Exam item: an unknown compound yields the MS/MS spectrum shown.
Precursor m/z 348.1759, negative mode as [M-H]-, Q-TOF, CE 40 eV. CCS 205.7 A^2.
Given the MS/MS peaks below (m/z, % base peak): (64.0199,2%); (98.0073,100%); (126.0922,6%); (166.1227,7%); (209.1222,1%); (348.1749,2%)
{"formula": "C18H27N3O2S", "smiles": "Cc1cnc(C(C)(C)NC(=O)C2CN(C(=O)C3CCCCC3)C2)s1", "name": "1-cyclohexanecarbonyl-N-[2-(5-methyl-1,3-thiazol-2-yl)propan-2-yl]azetidine-3-carboxamide"}
